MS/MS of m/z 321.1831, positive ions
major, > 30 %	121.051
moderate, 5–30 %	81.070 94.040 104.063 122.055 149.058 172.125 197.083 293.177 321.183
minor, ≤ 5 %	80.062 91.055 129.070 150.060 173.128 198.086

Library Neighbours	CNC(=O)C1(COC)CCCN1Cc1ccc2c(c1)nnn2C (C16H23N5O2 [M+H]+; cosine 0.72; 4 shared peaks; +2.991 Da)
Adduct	[M+H]+
Neutral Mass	320.1749
Candidate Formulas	C18H20N6 (+2.7 ppm), C14H25FN2O5 (+3.4 ppm), C12H25ClN6O2 (+9.6 ppm); 27 CHNOPSFCl formulas within 10 ppm
Formula	C18H20N6
Diagnostic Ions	91.055 = benzyl/tropylium
Smiles	c1ccc(C2N(c3nccn4nnnc34)CC23CCCCC3)cc1
Instrument	Bruker timsTOF Pro 2
Collision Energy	20 eV
Ccs	176.8
